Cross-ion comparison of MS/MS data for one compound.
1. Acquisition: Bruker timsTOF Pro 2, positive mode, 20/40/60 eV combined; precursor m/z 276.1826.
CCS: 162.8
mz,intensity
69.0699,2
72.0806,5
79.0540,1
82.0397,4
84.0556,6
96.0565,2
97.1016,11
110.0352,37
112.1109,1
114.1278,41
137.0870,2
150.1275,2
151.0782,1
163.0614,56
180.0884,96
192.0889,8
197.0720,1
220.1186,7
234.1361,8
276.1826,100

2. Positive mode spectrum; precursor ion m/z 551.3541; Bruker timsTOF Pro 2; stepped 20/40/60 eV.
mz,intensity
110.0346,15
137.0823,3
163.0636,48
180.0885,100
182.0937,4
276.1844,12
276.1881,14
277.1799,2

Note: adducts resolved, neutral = 275.1753 from 276.1826 as [M+H]+, 275.1734 from 551.3541 as [2M+H]+.
Q: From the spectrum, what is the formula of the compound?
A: C14H21N5O
Q: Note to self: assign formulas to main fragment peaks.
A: from the [M+H]+ precursor, 180.0884 C7H10N5O+, 163.0614 C7H7N4O+, 114.1278 C7H16N+, 110.0352 C4H4N3O+, 97.1016 C7H13+
Q: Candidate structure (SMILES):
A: CC(C)C(NC(=O)Nc1ccn(CCC#N)n1)C1CC1
